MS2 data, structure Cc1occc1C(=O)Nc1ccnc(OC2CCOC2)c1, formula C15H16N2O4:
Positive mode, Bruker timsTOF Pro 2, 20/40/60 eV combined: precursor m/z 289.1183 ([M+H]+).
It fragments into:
(71.0491,2) C4H7O+
(93.0449,5) C5H5N2+
(94.0289,6) C5H4NO+
(109.0288,84) C6H5O2+
(111.0556,17) C5H7N2O+
(112.0396,25) C5H6NO2+
(219.0775,100) C11H11N2O3+
(289.1186,18) C15H17N2O4+
